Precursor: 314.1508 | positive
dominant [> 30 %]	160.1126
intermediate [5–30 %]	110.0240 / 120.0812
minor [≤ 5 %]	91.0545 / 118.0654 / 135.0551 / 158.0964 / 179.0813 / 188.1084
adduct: [M+H]+
neutral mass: 313.1426
formula: C17H19N3O3
precursor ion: C17H20N3O3+
smiles: Cc1ccc(N2CCCC(NC(=O)c3cc(C)on3)C2=O)cc1
instrument: Bruker timsTOF Pro 2
collision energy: 40 eV
ccs: 175.7
